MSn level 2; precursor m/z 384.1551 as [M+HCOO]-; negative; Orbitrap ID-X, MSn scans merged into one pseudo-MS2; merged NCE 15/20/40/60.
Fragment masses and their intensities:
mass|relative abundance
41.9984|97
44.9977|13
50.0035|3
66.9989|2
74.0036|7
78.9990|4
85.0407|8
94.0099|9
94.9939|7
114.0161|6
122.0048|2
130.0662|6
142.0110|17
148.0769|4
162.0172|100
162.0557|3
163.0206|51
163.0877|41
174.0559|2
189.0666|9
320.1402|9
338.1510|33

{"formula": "C19H21N3O3", "smiles": "O=C(NCCNC(=O)c1ccccc1)NC1c2ccccc2CC1O"}
